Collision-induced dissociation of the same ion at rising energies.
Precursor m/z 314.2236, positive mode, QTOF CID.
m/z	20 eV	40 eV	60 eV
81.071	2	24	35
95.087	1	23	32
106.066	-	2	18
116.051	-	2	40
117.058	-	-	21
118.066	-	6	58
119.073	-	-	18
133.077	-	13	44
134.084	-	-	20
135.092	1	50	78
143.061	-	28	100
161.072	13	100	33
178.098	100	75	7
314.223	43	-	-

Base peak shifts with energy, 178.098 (C9H12N3O+) first, then 143.061 (C9H7N2+) at the top of the ramp.
Which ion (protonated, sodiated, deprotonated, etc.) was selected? [M+H]+
Major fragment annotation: 178.098 C9H12N3O+, 161.072 C9H9N2O+, 143.061 C9H7N2+, 135.092 C8H11N2+, 133.077 C8H9N2+, 118.066 C8H8N+, 117.058 C8H7N+, 116.051 C8H6N+
Proposed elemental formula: C19H27N3O
Structural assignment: NC(=O)N1CCc2ccc(NC3CCC4(CCCC4)CC3)cc21
